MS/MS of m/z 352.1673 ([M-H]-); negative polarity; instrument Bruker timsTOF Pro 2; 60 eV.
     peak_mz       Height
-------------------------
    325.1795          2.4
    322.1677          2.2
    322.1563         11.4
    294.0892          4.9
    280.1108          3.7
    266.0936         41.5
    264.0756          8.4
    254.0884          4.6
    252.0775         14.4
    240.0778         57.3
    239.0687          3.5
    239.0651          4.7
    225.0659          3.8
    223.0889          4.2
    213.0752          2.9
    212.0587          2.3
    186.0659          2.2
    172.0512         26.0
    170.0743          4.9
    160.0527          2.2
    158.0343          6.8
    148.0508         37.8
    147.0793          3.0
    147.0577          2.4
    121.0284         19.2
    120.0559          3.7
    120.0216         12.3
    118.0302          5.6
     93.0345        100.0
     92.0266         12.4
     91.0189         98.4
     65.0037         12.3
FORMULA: C20H23N3O3
GROUPS: amide, aniline nitrogen, benzene ring, pyridine, piperidine
SMILES: Cc1cc(NC(=O)c2ccc3c(c2)OCO3)cnc1N1CCCCC1C
